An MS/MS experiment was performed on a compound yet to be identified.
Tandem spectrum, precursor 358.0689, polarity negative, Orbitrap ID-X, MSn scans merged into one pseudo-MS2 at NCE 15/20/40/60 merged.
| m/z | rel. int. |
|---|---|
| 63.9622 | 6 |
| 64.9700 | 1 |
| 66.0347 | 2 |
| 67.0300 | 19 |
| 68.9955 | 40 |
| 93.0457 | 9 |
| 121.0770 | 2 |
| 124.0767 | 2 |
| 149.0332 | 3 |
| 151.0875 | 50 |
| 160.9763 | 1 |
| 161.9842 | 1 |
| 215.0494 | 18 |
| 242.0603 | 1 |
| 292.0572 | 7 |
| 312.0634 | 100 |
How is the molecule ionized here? [M+HCOO]-. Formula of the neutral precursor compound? C10H14F3N3O3S. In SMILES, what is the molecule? O=S(=O)(NCC(F)(F)F)c1cnn(C2CCOCC2)c1.
